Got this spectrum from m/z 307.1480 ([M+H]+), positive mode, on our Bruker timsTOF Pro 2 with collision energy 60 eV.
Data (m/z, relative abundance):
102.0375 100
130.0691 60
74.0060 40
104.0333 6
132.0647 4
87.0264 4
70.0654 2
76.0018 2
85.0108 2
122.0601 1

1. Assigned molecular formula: C16H22N2O2S
2. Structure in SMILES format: CC(C(=O)N1CCCc2cccc(O)c21)N1CCSCC1
